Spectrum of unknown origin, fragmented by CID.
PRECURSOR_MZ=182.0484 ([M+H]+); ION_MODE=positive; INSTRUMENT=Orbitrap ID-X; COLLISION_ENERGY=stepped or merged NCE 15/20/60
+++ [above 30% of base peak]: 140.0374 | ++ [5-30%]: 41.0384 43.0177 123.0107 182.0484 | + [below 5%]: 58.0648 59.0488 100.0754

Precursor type [M+H]+; M(neutral) = 182.0484 - 1.0073 = 181.0411 Da.
Candidate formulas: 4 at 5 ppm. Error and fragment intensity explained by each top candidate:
C5H11NO4S +1.4 ppm, 100%
C8H8ClN3 +2.5 ppm, 8%
C4H9FN3O2P -2.9 ppm, 15%
C5H9ClFN3O -3.8 ppm, 16%
For C5H11NO4S, m/z 140.0374 corresponds to C3H10NO3S+; C5H9ClFN3O offers no such fragment.
Chosen: C5H11NO4S. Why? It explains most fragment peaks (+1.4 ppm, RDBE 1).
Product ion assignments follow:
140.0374 C3H10NO3S+, loss of ketene (C2H2O)
123.0107 C3H7O3S+, loss of C2H5NO
43.0177 C2H3O+, loss of C3H9NO3S
41.0384 C3H5+, loss of C2H7NO4S
Interpreted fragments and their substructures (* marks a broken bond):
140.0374 *NCCCS(=O)(=O)O
123.0107 *CCCS(=O)(=O)O
Here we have Acamprosate, C5H11NO4S, whose SMILES is CC(=O)NCCCS(=O)(=O)O.
